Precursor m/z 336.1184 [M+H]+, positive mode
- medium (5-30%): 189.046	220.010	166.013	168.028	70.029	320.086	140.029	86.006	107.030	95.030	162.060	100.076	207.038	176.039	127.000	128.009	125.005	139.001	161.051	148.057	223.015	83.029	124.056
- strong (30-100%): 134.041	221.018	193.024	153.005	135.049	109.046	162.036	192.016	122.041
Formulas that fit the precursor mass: C16H18FN3O2S (+2.2 ppm), C8H23ClFN7S2 (-5.3 ppm), C12H22Cl2F3N3 (-9.4 ppm); 69 CHNOPSFCl formulas within 10 ppm. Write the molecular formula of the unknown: C16H18FN3O2S. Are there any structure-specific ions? 109.046 = fluorobenzyl, 100.076 = methylene-morpholinium. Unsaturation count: 9. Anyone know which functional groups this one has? amide; thioether; benzene ring; morpholine; imidazole; aryl fluoride. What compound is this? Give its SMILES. O1CCN(C(=O)c2cnc(SC)n2-c2ccc(F)cc2)CC1C. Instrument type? Bruker timsTOF Pro 2. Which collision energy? 60 eV. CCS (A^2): 175.8.
